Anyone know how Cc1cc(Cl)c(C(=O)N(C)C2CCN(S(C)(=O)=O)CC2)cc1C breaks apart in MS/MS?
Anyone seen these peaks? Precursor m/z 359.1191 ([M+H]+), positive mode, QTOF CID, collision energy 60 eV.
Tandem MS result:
77.039 ... 220, 78.047 ... 36, 84.082 ... 140, 102.048 ... 35, 103.055 ... 643, 104.063 ... 184, 108.013 ... 20, 139.032 ... 714, 167.027 ... 999
